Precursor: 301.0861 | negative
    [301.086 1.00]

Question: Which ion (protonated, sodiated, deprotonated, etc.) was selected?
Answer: [M-H]-
Question: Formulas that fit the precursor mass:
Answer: C15H15ClN4O (-0.2 ppm), C14H15N4O2P (+0.4 ppm), C8H14F4N6S (-1.0 ppm), C14H19ClO5 (+4.2 ppm); 28 CHNOPSFCl formulas within 5 ppm
Question: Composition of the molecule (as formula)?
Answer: C15H15ClN4O
Question: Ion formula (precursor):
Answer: C15H14ClN4O-
Question: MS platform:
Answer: Orbitrap ID-X
Question: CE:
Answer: NCE 20
